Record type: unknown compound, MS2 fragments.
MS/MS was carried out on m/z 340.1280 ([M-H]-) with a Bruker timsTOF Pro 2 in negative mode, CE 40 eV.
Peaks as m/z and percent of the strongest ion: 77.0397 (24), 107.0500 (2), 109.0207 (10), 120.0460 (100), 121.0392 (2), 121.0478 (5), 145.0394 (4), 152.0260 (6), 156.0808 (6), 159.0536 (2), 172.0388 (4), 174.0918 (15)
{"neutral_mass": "341.1351", "precursor_ion": "C16H17F3N3O2-", "fragments": "174.0918 C11H12NO-; 156.0808 C11H10N-; 152.0260 C9H2N3-; 120.0460 C7H6NO-; 77.0397 C6H5-", "formula": "C16H18F3N3O2", "rdbe": "8", "groups": "amide, benzene ring, trifluoromethyl", "smiles": "CC(C)C(NC(=O)c1ccccc1)c1nc(CCC(F)(F)F)no1"}
